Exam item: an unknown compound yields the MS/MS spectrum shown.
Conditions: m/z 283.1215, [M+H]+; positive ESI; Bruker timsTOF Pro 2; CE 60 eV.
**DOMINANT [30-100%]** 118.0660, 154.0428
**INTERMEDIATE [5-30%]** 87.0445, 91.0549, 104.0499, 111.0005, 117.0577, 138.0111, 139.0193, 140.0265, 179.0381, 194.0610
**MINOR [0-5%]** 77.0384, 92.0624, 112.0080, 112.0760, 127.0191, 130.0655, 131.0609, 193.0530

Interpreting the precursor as [M+H]+ gives M = 283.1215 - 1.0073, i.e. 282.1142 Da.
Accurate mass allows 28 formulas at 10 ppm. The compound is C14H19ClN2O2 (+2.5 ppm, 6 rings plus double bonds).
Fragment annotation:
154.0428 C8H9ClN+, loss of C6H11NO2
140.0265 C7H7ClN+, loss of C7H13NO2
138.0111 C7H5ClN+, loss of C7H15NO2
118.0660 C8H8N+, loss of C6H12ClNO2
117.0577 C8H7N+, loss of C6H13ClNO2
111.0005 C6H4Cl+, loss of C8H16N2O2
104.0499 C7H6N+, loss of C7H14ClNO2
Fragment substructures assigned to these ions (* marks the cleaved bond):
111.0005 *c1cccc(Cl)c1
Match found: C14H19ClN2O2 / O=C(O)CCCN1CCN(c2cccc(Cl)c2)CC1
